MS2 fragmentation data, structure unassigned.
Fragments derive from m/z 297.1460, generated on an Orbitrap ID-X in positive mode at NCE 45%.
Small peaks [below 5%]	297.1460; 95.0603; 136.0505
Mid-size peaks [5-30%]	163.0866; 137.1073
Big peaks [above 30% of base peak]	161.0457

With [M+H]+ as the ion type, we get M = 297.1460 - 1.0073 = 296.1387.
Formula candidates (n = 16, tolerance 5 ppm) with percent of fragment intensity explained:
C7H18ClFN10 -0.4 ppm, 100%
C15H16N6O +0.6 ppm, 100%
C12H17FN6O2 -3.3 ppm, 100%
Fragment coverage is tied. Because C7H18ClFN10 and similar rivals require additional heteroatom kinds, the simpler C15H16N6O is chosen (+0.6 ppm; RDBE 11).
Breaking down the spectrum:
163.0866 C9H11N2O+, loss of C6H6N4
161.0457 C7H5N4O+, loss of C8H12N2
137.1073 C8H13N2+, loss of C7H4N4O
95.0603 C5H7N2+, loss of C10H10N4O
The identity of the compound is Cn1nc2c(c1C(=O)Nc1ccc3ncnn3c1)CCCC2, formula C15H16N6O.
Heads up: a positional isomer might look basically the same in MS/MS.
